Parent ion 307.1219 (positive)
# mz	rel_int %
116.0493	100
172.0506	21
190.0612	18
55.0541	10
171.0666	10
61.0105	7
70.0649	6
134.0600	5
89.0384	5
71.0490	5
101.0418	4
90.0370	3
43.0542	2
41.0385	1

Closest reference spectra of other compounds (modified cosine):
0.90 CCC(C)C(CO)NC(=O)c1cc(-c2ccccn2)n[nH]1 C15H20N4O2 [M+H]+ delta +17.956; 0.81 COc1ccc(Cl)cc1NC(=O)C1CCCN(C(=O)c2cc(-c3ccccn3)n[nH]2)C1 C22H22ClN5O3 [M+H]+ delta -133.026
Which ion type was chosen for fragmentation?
[M+H]+
Composition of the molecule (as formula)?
C14H18N4O2S
Fragmentation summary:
172.0506 C9H6N3O+, 171.0666 C9H7N4+, 70.0649 C4H8N+, 61.0105 C2H5S+, 55.0541 C4H7+
Putative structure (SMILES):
c1cccnc1-c1cc(C(=O)NC(CO)CCSC)[nH]n1
Instrument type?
Orbitrap ID-X
Collision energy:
60% (normalized)
